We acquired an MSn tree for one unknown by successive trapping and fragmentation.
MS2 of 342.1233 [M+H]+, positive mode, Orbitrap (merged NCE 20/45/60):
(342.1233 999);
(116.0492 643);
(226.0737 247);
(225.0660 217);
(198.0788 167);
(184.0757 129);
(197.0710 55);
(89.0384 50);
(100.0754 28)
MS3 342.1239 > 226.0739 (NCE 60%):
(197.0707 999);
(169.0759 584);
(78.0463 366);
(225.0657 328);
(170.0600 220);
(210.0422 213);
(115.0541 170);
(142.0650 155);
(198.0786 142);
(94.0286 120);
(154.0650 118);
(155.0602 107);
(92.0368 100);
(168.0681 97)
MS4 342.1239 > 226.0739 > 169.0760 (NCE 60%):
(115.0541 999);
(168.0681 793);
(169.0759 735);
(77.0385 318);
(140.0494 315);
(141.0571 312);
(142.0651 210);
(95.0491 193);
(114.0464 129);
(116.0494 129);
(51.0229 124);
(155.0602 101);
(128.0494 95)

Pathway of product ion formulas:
C21H16N3O2+ -(C8H6N)-> C13H10N2O2+ -(C2HO2)-> C11H9N2+
formula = C21H15N3O2
smiles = Cc1ccc2c(c1)N(Cc1ccc(C#N)cc1)C(=O)c1cccnc1O2
